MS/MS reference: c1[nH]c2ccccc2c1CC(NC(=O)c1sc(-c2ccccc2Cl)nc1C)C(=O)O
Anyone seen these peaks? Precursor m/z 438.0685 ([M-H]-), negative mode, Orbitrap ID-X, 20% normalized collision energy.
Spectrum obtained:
mz: 41.998 rel: 0.44 annotation: CNO-; mz: 70.995 rel: 0.15; mz: 116.050 rel: 0.07 annotation: C8H6N-; mz: 157.076 rel: 0.14 annotation: C10H9N2-; mz: 183.055 rel: 0.13; mz: 185.071 rel: 1.00; mz: 207.998 rel: 0.70; mz: 229.060 rel: 0.22 annotation: C12H9N2O3-; mz: 265.019 rel: 0.31; mz: 309.008 rel: 0.26; mz: 394.076 rel: 0.10 annotation: C21H17ClN3OS-; mz: 438.066 rel: 0.55 annotation: C22H17ClN3O3S-
